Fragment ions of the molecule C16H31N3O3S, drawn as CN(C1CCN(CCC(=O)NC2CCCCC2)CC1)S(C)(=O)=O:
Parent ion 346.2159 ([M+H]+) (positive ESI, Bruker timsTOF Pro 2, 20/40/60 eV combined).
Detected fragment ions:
<masses>70.066 83.073 84.081 96.081 98.097 122.028 125.108 162.059 205.101 207.098 237.196 346.216</masses>
<heights>45 49 61 79 48 27 417 119 892 51 27 1000</heights>
<ann>"C4H8N+" "C5H9N+" "C5H10N+" "C6H10N+" "C6H12N+" "C3H8NO2S+" "C7H13N2+" "C6H12NO2S+" "" "" "C14H25N2O+" "C16H32N3O3S+"</ann>
